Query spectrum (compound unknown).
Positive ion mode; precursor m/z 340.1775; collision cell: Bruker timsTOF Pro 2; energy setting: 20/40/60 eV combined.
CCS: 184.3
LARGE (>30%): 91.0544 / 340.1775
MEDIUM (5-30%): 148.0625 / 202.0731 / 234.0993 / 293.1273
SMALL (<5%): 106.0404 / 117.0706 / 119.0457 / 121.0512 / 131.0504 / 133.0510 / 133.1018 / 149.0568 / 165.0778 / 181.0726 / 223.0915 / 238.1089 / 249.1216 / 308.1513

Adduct [M+H]+ -> M = 340.1775 - 1.0073 = 339.1702 Da
Filtering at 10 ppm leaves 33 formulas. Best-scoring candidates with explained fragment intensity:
C18H21N5O2 +2.1 ppm, 99%
C16H26N3O3P -2.8 ppm, 99%
C17H26ClN3O2 -3.3 ppm, 99%
Fragment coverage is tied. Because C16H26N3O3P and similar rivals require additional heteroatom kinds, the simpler C18H21N5O2 is chosen (+2.1 ppm; RDBE 11).
Consistent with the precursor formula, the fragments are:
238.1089 C13H12N5+, loss of C5H10O2
234.0993 C10H12N5O2+, loss of C8H10
202.0731 C9H8N5O+, loss of C9H14O
148.0625 C6H6N5+, loss of C12H16O2
91.0544 C7H7+, loss of C11H15N5O2; benzyl/tropylium
Interpreted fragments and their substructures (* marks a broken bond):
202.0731 *c1ncc(-c2noc(C(*)CC)n2)c(N)n1
91.0544 *Cc1ccccc1
Structure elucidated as CCC(Cc1ccccc1)c1nc(-c2cnc(COC)nc2N)no1; its formula is C18H21N5O2.
